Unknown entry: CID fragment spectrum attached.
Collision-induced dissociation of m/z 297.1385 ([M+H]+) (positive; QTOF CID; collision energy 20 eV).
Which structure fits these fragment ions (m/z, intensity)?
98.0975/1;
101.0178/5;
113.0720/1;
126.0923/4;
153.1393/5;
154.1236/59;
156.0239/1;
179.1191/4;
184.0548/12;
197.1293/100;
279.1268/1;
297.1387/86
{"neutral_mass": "296.1307", "formula": "C13H20N4O2S", "smiles": "Cc1nnc(C(=O)NCCCN2CCCCCC2=O)s1"}
